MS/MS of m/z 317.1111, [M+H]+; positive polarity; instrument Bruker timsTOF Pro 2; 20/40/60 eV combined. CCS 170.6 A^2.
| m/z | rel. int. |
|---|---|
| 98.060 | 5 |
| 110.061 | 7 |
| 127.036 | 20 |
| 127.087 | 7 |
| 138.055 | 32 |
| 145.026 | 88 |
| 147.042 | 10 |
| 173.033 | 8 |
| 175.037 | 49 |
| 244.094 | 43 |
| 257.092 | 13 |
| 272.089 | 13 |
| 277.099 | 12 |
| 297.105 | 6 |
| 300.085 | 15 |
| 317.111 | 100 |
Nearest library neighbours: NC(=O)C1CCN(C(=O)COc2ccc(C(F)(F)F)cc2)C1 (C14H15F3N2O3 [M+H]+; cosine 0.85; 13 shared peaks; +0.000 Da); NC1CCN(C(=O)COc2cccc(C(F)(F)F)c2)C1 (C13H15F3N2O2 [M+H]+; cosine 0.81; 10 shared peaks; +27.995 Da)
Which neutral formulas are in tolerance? C9H21N2O8P (+0.9 ppm), C14H15F3N2O3 (+1.1 ppm), C12H20F3O4P (-4.1 ppm), C19H21ClS (-4.5 ppm); 60 CHNOPSFCl formulas within 10 ppm
What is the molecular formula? C14H15F3N2O3
Which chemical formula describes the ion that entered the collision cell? C14H16F3N2O3+
Known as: 1-{2-[3-(trifluoromethyl)phenoxy]acetyl}pyrrolidine-3-carboxamide
Annotated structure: NC(=O)C1CCN(C(=O)COc2cccc(C(F)(F)F)c2)C1
